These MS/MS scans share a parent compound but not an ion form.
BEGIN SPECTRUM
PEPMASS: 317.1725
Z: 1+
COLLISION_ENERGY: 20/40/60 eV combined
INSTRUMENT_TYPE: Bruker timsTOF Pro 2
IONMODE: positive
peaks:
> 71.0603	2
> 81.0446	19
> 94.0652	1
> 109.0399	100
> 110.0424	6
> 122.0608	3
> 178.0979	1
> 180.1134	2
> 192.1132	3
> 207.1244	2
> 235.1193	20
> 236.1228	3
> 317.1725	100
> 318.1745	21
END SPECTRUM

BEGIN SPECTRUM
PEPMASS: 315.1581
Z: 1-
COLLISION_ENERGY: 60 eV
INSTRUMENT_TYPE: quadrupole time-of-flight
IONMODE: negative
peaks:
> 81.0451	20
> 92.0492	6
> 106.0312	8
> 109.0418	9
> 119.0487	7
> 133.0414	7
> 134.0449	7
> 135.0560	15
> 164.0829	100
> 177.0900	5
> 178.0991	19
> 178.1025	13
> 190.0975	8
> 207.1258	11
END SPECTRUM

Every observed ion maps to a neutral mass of 316.1652 from 317.1725 as [M+H]+, 316.1654 from 315.1581 as [M-H]-.
Formula	C15H20N6O2
Fragments	from the [M+H]+ precursor, 235.1193 C11H15N4O2+; 192.1132 C10H14N3O+; 109.0399 C5H5N2O+; 81.0446 C4H5N2+
Smiles	CN(C)c1nc(O)cc(C2CCN(C(=O)c3cncn3C)C2)n1
Name	2-(dimethylamino)-6-[1-(1-methyl-1H-imidazole-5-carbonyl)pyrrolidin-3-yl]pyrimidin-4-ol
